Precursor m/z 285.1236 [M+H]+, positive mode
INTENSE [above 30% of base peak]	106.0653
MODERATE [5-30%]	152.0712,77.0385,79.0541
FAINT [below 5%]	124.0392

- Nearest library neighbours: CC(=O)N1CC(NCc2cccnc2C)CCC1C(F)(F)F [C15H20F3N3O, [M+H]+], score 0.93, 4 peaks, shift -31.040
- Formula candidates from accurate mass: C16H16N2O3 (+0.8 ppm), C14H18F2N2S (+1.6 ppm), C10H22Cl2N4O (-2.6 ppm); 32 CHNOPSFCl formulas within 10 ppm
- MolecularFormula: C16H16N2O3
- What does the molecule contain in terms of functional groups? amide, aniline nitrogen, benzene ring
- SMILES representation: O=C(CNc1ccccc1)Nc1cccc2c1OCCO2
- Which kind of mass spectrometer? Bruker timsTOF Pro 2
- Energy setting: 20/40/60 eV combined
- Collision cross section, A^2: 166.9
